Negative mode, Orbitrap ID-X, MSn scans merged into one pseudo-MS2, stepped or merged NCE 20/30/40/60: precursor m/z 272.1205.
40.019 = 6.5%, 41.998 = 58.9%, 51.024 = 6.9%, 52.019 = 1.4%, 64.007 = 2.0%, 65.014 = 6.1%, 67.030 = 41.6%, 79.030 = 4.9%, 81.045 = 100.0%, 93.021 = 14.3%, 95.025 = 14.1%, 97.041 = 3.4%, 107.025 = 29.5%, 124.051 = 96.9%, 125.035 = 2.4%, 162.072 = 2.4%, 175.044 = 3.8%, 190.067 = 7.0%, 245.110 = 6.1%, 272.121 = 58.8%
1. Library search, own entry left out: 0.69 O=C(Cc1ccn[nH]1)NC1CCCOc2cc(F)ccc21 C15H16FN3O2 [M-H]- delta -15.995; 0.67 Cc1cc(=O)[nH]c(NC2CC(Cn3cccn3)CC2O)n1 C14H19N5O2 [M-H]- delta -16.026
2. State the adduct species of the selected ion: [M-H]-
3. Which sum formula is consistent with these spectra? C15H16FN3O
4. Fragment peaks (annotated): 124.051 C5H6N3O-, 107.025 C5H3N2O-, 81.045 C4H5N2-, 67.030 C3H3N2-, 41.998 CNO-
5. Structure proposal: CC1(c2ccc(F)cc2)CC1NC(=O)Cc1ccn[nH]1
